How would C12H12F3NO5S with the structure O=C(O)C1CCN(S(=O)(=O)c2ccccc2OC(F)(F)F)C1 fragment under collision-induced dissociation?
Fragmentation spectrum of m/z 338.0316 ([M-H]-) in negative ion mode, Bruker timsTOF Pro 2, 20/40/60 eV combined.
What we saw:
abundant | 84.9899 [CF3O-]	294.0418 [C11H11F3NO3S-]
less abundant | 239.9949 [C7H5F3NO3S-]	338.0317 [C12H11F3NO5S-]
low abundance | 224.9841 [C7H4F3O3S-]
Ion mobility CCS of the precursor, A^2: 173.1
